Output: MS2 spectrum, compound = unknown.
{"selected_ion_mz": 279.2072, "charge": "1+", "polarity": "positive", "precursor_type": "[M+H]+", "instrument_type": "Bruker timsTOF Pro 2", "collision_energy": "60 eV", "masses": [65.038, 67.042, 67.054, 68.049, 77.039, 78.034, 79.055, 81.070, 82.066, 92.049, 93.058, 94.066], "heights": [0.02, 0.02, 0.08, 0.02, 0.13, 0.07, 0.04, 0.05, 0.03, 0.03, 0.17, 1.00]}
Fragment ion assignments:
94.066 C6H8N+; 93.058 C6H7N+; 92.049 C6H6N+; 81.070 C6H9+; 79.055 C6H7+; 78.034 C5H4N+; 77.039 C6H5+; 67.054 C5H7+
State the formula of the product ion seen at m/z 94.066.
C6H8N+
Assign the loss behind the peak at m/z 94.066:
C10H19NO2
Molecular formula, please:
C16H26N2O2
What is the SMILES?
O=C(NCCc1ccc[nH]1)C(O)C1CCCCCCC1
